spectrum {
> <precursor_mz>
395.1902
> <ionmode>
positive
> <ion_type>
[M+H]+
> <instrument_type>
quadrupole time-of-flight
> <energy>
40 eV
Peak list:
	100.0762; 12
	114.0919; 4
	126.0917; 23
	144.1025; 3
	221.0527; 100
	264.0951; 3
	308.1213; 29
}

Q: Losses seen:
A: C4H9NO (morpholine) to 308.1213
Q: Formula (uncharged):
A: C19H24F2N4O3
Q: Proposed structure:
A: Cc1cc(C(=O)N(C)CC(O)CN2CCOCC2)nn1-c1c(F)cccc1F
